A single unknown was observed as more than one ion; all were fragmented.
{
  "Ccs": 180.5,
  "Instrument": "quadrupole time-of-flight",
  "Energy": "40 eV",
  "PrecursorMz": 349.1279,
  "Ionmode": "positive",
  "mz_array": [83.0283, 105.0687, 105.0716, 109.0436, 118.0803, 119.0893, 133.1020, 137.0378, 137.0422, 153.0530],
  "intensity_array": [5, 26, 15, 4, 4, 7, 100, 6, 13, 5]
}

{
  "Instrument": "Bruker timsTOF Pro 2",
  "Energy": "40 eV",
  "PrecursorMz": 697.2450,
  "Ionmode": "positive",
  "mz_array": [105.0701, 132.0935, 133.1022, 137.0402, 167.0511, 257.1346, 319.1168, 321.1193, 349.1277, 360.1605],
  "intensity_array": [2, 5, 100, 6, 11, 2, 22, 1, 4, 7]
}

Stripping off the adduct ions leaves 348.1206 from 349.1279 as [M+H]+, 348.1189 from 697.2450 as [2M+H]+.
1. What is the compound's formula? C19H21FO3S
2. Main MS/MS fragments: from the [2M+H]+ precursor, 319.1168 C18H20FO2S+, 137.0402 C8H6FO+, 132.0935 C10H12+
3. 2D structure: CC(C)c1ccc(CS(=O)Cc2cc(F)cc3c2OCOC3)cc1
